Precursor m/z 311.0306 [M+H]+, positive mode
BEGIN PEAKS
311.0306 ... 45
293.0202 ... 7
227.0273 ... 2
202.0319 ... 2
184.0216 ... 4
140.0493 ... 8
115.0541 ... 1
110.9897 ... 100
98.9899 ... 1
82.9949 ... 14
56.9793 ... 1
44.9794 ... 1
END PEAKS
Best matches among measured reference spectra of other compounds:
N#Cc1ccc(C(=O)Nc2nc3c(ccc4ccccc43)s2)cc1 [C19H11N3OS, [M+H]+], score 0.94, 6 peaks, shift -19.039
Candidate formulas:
C16H10N2OS2 (-0.4 ppm), C15H12ClFO2S (+0.9 ppm), C13H11O7P (-3.0 ppm), C10H7ClF4N4O (-3.6 ppm), C11H10F3O5P (+4.9 ppm); 43 CHNOPSFCl formulas within 5 ppm
Molecular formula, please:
C16H10N2OS2
Major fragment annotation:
293.0202 C16H9N2S2+; 184.0216 C11H6NS+; 110.9897 C5H3OS+; 82.9949 C4H3S+
Enter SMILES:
c1ccc2c(c1)ccc1sc(NC(=O)c3cccs3)nc12
Instrument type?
Orbitrap ID-X, MSn scans merged into one pseudo-MS2
CE:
stepped or merged NCE 20/30/40/60
